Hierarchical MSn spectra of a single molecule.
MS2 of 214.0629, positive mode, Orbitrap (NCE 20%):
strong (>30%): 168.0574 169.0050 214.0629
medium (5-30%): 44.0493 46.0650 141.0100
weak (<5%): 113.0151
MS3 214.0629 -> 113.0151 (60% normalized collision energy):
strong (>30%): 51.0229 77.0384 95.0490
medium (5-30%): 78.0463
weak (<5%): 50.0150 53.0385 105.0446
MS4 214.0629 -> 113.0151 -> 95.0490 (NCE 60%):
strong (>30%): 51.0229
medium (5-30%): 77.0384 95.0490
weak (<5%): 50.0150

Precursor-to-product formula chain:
C10H13ClNO2+ -(C4H7NO2)-> C6H6Cl+
{"adduct": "[M+H]+", "formula": "C10H12ClNO2", "smiles": "CN(C)C(C(=O)O)c1ccccc1Cl"}
